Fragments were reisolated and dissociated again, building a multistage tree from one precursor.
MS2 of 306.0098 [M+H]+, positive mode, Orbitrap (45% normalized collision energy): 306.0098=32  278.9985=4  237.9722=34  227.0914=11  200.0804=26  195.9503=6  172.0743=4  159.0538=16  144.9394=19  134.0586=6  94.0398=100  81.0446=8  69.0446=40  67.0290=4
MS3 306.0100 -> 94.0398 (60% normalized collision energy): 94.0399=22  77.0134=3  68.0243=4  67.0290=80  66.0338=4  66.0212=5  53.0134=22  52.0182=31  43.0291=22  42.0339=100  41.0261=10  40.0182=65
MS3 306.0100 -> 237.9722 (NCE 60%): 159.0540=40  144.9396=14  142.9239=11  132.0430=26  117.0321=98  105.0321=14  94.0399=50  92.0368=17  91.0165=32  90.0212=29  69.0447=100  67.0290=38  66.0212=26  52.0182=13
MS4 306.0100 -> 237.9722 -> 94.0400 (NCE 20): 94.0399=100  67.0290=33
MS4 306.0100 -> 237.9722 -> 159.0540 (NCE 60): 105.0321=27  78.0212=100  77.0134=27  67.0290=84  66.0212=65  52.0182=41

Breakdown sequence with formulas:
C10H9BrN7+ -(C3H4N2)-> C7H5BrN5+ -(Br)-> C7H5N5+
1. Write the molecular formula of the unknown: C10H8BrN7
2. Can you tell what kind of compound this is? Pyrimidines and pyrimidine derivatives
3. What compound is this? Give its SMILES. Nc1nc(-n2cccn2)nc(-n2cccn2)c1Br
4. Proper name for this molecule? Taminadenant
